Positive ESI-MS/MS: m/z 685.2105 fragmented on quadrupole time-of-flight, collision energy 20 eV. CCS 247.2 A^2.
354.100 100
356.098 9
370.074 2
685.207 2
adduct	[2M+Na]+
formula	C15H17N5O2S
